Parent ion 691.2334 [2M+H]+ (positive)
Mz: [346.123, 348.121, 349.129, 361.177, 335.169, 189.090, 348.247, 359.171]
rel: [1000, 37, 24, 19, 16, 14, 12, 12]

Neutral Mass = 345.1147
Formula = C17H19N3O3S
Smiles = CC1CC1c1ccc(C2CC2C(=O)Nc2nc(CC(N)=O)cs2)o1
Name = N-[4-(carbamoylmethyl)-1,3-thiazol-2-yl]-2-[5-(2-methylcyclopropyl)furan-2-yl]cyclopropane-1-carboxamide
Instrument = Bruker timsTOF Pro 2
Collision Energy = 20 eV
Ccs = 254.2
